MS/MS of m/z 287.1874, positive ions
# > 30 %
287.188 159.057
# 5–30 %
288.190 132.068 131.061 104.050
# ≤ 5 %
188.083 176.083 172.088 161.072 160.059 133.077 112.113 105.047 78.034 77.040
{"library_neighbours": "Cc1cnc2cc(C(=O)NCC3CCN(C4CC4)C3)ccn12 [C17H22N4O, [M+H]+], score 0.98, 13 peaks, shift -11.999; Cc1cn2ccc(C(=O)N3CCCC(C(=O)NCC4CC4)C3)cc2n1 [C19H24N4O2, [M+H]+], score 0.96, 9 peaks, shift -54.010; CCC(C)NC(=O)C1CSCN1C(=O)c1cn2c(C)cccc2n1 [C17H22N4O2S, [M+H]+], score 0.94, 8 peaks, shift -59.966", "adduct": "[M+H]+", "neutral_mass": "286.1794", "candidate_formulas": "C8H24ClFN8 (+1.7 ppm), C16H22N4O (+2.7 ppm), C10H24F2N4O3 (-5.3 ppm), C15H26O5 (+7.3 ppm), C9H19FN10 (+8.1 ppm); 11 CHNOPSFCl formulas within 10 ppm", "formula": "C16H22N4O", "groups": "amide, secondary amine, pyridine, piperidine, imidazole", "smiles": "Cc1cnc2cc(C(=O)NCC3(C)CCCNC3)ccn12", "instrument": "Bruker timsTOF Pro 2", "collision_energy": "20/40/60 eV combined", "ccs": "175.4"}
